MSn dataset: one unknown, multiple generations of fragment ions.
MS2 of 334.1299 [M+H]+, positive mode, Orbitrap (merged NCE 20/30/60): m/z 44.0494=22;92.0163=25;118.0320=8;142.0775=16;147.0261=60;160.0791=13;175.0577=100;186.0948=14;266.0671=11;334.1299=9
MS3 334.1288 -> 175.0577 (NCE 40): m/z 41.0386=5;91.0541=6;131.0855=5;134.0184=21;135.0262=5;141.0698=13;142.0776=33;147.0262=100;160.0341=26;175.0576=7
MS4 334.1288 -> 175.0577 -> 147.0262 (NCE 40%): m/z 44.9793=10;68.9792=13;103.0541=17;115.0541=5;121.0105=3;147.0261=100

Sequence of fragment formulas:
C18H24NOS2+ -(C7H13NOS)-> C11H11S+ -(C2H4)-> C9H7S+
Question: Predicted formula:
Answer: C18H23NOS2
Question: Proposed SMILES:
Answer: CC(Cc1csc2ccccc12)NC(=O)CSC1CCCC1
